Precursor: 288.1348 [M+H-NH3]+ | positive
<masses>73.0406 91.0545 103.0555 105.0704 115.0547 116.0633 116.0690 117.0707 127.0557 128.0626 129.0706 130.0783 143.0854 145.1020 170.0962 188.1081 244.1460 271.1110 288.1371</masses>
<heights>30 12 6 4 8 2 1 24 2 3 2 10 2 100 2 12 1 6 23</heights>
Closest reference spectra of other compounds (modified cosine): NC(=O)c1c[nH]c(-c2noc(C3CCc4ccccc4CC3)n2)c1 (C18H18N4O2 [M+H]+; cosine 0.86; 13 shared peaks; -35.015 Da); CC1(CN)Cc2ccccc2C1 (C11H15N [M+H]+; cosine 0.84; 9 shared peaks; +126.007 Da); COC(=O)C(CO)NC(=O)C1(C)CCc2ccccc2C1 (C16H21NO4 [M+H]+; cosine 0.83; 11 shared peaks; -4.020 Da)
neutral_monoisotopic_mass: 304.1535
Give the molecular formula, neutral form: C15H20N4O3
Major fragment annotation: 145.1020 C11H13+; 117.0707 C9H9+; 73.0406 C2H5N2O+
Canonical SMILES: NC(=O)C(NC(=O)NCC1CCCc2ccccc21)C(N)=O
Instrument: Bruker timsTOF Pro 2
Energy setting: stepped 20/40/60 eV
Collision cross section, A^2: 165.9
